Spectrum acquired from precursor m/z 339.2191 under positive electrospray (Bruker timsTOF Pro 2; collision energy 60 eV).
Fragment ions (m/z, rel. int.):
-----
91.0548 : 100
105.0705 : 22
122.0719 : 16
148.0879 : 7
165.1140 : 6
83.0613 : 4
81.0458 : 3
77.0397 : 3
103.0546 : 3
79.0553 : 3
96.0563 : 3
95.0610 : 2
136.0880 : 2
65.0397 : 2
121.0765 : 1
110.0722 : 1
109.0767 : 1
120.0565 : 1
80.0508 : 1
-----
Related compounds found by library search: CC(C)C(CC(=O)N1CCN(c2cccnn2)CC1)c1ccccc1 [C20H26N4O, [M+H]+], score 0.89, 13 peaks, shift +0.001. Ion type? [M+H]+. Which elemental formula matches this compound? C20H26N4O. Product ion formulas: 165.1140 C8H13N4+; 148.0879 C8H10N3+; 122.0719 C6H8N3+; 105.0705 C8H9+; 91.0548 C7H7+; 83.0613 C4H7N2+; 81.0458 C4H5N2+. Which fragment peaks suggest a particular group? 91.0548 = benzyl/tropylium; 77.0397 = phenyl. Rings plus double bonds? 10. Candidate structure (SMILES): CC(C)C(Cc1ccccc1)C(=O)N1CCN(c2cccnn2)CC1.
